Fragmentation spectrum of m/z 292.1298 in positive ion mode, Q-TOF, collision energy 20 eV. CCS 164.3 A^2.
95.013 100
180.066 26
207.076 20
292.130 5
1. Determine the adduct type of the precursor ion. [M+H]+
2. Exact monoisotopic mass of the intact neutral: 291.1219
3. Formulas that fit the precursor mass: C9H20F3N3O2S (-1.1 ppm), C14H17N3O4 (+2.1 ppm), C15H13N7 (-2.5 ppm), C12H22FN3S2 (-4.8 ppm); 24 CHNOPSFCl formulas within 10 ppm
4. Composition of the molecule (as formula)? C14H17N3O4
5. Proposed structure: CC(C)c1nnc(C2COCCN2C(=O)c2ccoc2)o1
